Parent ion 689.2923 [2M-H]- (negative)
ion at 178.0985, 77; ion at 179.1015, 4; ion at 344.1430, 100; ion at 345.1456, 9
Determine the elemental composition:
C18H20FN3O3
Note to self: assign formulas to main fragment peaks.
178.0985 C9H12N3O-
SMILES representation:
O=C(NCC(C(=O)O)c1ccc(F)cc1)c1ccnn1C1CCCC1
Instrument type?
Bruker timsTOF Pro 2
Energy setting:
20/40/60 eV combined
Collision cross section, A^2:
263.6
